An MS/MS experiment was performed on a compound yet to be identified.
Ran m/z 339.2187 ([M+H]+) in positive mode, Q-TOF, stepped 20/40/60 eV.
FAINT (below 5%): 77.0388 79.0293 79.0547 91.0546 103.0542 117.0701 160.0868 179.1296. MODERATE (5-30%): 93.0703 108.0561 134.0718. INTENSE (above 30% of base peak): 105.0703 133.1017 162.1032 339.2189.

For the [M+H]+ case the neutral comes to 339.2187 - 1.0073 = 338.2114 Da.
Mass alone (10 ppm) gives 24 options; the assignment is C20H26N4O, error +2.3 ppm, RDBE 10.
Which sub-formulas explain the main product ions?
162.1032 C9H12N3+, loss of C11H15NO
134.0718 C7H8N3+, loss of C13H19NO
133.1017 C10H13+, loss of C10H14N4O
108.0561 C5H6N3+, loss of C15H21NO
93.0703 C7H9+, loss of C13H18N4O
Compound: Cc1ccc(C(C)(C)C(=O)NC2CCCN(c3ncccn3)C2)cc1; Formula: C20H26N4O
